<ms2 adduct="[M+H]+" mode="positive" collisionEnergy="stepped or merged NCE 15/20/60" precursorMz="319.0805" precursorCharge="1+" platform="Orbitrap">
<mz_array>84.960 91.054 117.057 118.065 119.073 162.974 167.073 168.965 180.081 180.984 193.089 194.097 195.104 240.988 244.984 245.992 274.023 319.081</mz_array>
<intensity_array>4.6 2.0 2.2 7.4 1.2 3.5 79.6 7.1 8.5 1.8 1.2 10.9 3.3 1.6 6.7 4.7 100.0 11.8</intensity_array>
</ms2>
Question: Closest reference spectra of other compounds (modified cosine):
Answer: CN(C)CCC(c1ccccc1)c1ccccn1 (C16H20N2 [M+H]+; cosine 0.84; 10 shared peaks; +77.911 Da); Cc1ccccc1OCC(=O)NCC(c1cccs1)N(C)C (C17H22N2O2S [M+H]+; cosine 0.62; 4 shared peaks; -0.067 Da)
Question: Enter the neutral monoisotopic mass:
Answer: 318.0732
Question: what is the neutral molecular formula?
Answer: C16H19BrN2
Question: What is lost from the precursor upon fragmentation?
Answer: C2H7N (dimethylamine or ethylamine) to 274.023
Question: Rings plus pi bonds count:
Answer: 8
Question: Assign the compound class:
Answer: Pyridines and derivatives / Pheniramines
Question: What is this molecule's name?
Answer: Brompheniramine
Question: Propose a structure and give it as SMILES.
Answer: CN(C)CCC(c1ccc(Br)cc1)c1ccccn1
